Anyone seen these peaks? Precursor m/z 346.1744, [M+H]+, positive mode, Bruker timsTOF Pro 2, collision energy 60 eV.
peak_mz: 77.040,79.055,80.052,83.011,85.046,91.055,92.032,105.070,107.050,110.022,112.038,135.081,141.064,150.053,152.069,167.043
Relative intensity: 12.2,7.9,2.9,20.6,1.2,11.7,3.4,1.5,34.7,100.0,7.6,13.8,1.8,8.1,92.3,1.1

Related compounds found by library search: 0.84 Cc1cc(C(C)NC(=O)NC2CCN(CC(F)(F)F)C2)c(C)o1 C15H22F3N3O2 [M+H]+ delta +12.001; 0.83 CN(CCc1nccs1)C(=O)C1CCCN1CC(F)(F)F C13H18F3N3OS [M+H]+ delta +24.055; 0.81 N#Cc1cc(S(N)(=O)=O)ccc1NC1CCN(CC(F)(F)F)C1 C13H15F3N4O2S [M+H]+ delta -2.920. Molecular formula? C16H22F3N3O2. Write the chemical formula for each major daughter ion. 152.069 C6H9F3N+, 150.053 C6H7F3N+, 112.038 C3H5F3N+, 110.022 C3H3F3N+, 92.032 C3H4F2N+, 83.011 C2H2F3+. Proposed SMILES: CCOc1cccc(CNC(=O)NC2CCN(CC(F)(F)F)C2)c1.
